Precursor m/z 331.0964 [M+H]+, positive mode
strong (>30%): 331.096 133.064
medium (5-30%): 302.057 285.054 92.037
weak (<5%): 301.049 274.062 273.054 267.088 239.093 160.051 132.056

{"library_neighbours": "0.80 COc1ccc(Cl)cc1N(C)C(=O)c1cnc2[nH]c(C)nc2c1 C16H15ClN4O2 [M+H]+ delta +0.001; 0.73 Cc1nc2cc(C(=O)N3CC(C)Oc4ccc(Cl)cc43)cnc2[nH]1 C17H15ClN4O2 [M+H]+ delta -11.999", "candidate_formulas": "C9H15ClN10S (+0.3 ppm), C16H15ClN4O2 (+2.3 ppm), C12H13F3N6S (+5.1 ppm); 84 CHNOPSFCl formulas within 10 ppm", "formula": "C16H15ClN4O2", "precursor_ion": "C16H16ClN4O2+", "groups": "amide; benzene ring; pyridine; imidazole; aryl chloride", "smiles": "CCOc1c(Cl)cccc1NC(=O)c1cnc2[nH]c(C)nc2c1", "instrument": "Bruker timsTOF Pro 2", "collision_energy": "20/40/60 eV combined", "ccs": "177.5"}
